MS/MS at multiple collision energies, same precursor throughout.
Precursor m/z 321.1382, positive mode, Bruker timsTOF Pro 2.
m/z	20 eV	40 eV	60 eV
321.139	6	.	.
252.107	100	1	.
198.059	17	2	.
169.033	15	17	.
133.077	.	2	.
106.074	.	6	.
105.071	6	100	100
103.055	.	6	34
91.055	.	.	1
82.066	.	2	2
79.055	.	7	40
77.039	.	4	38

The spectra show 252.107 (C13H18NO2S+) as the strongest signal at low energy, with 105.071 (C8H9+) taking its place at high energy.
1. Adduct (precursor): [M+H]+
2. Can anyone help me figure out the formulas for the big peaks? 252.107 C13H18NO2S+; 198.059 C9H12NO2S+; 169.033 C8H9O2S+; 105.071 C8H9+; 103.055 C8H7+; 77.039 C6H5+
3. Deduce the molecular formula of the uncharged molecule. C15H20N4O2S
4. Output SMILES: Cc1ccc(S(=O)(=O)N2CCCC(n3ccnn3)C2)c(C)c1
